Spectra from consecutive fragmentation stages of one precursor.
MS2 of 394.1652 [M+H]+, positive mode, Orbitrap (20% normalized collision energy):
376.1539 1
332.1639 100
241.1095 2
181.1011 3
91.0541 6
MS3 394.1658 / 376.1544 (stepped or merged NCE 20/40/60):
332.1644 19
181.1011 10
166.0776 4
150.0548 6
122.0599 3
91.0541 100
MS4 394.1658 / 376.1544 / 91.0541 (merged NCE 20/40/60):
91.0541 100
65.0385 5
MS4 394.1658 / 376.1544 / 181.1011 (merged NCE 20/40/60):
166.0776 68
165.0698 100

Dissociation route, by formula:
C23H24NO5+, minus H2O gives C23H22NO4+, minus C16H15NO4 gives C7H7+
FORMULA: C23H23NO5
CLASS: Carboxylic acids and derivatives / Amino acids, peptides, and analogues
SMILES: NC(C(=O)O)C(O)c1ccc(OCc2ccccc2)c(OCc2ccccc2)c1
